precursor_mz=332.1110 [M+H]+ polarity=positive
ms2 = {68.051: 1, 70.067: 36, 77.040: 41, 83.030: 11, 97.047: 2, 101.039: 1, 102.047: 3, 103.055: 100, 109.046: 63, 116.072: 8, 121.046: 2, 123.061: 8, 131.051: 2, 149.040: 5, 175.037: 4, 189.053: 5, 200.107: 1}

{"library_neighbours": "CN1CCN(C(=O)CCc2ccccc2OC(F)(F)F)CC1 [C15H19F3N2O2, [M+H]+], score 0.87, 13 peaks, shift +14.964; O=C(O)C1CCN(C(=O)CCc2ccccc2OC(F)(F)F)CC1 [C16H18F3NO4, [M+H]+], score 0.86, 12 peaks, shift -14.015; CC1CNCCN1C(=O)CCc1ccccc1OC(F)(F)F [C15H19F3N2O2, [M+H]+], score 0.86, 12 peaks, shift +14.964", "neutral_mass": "331.1031", "formula": "C15H16F3NO4", "fragments": "189.053 C9H8F3O+; 175.037 C8H6F3O+; 149.040 C9H6FO+; 116.072 C5H10NO2+; 70.067 C4H8N+", "diagnostic_ions": "70.067 = pyrrolinium (proline/pyrrolidine immonium)", "smiles": "O=C(O)C1CCCN1C(=O)CCc1ccccc1OC(F)(F)F", "instrument": "Bruker timsTOF Pro 2", "collision_energy": "60 eV", "ccs": "166.1"}
